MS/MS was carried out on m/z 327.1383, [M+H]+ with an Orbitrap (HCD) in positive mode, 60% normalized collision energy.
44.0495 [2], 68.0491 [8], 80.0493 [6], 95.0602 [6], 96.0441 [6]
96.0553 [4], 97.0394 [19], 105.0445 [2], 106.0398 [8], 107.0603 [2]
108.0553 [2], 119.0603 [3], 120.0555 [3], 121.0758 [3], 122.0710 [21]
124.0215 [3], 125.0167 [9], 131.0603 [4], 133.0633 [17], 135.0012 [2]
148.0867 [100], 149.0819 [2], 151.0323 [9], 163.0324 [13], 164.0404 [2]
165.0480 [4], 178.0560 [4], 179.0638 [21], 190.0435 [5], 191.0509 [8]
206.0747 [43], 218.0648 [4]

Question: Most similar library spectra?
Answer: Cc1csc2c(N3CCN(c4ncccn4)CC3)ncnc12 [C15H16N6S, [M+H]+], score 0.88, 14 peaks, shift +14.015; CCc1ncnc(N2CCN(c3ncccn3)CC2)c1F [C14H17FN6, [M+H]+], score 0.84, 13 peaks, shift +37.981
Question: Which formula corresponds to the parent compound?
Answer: C16H18N6S
Question: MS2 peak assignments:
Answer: 206.0747 C10H12N3S+, 163.0324 C8H7N2S+, 151.0323 C7H7N2S+, 148.0867 C8H10N3+, 133.0633 C7H7N3+, 122.0710 C6H8N3+, 106.0398 C5H4N3+, 68.0491 C4H6N+
Question: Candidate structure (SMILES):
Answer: CCc1nc(N2CCN(c3ncccn3)CC2)c2ccsc2n1
